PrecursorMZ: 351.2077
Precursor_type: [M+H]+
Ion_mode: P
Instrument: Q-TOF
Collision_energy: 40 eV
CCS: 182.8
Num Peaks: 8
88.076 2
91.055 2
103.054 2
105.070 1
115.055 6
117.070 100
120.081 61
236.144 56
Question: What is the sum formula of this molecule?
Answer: C22H26N2O2
Question: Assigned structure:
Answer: O=C(C(Cc1ccccc1)NC1Cc2ccccc2C1)N1CCOCC1
